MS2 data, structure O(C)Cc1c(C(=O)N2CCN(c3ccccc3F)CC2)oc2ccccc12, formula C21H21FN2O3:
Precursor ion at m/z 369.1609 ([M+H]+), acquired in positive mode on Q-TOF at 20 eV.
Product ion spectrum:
- intense (above 30% of base peak): 177.083 [C10H10FN2+] 337.135 [C20H18FN2O2+]
- moderate (5-30%): 159.045 178.090 [C10H11FN2+]
- faint (below 5%): 205.078 [C11H10FN2O+]
